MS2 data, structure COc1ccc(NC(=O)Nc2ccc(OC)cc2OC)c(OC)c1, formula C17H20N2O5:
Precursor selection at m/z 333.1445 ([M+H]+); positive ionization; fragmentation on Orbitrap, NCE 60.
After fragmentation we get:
93.0570:4[C6H7N+] 95.0488:5[C6H7O+] 122.0597:35[C7H8NO+] 123.0675:11[C7H9NO+] 124.0390:28 124.0754:6[C7H10NO+] 139.0626:100[C7H9NO2+] 154.0861:39[C8H12NO2+]
